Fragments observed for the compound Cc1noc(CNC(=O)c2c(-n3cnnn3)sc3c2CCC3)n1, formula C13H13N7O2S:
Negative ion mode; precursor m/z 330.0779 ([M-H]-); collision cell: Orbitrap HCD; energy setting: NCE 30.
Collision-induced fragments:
+++ > 30 %	41.014 [CHN2-], 164.017, 191.027, 206.038
++ 5–30 %	42.009, 96.020, 138.038 [C7H8NS-], 218.038, 219.022 [C10H7N2O2S-], 245.025, 245.050, 246.033
